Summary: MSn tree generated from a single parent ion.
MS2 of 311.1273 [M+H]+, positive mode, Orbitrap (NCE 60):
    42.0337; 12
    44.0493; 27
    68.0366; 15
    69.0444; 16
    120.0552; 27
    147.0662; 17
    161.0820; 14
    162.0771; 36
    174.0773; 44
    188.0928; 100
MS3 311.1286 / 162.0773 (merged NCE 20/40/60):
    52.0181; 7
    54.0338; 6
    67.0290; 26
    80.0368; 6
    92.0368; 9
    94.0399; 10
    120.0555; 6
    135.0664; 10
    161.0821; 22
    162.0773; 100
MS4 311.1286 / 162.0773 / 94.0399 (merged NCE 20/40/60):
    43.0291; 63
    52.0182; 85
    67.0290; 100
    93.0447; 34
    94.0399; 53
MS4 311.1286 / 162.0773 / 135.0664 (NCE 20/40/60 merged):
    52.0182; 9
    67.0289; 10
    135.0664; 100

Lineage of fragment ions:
C12H19N6O2S+, minus C5H11NO2S gives C7H8N5+, minus C3H4N2 gives C4H4N3+
C12H19N6O2S+, minus C5H11NO2S gives C7H8N5+, minus CHN gives C6H7N4+
{"formula": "C12H18N6O2S", "smiles": "CCCS(=O)(=O)NCCNc1ccc(-n2cccn2)nn1"}
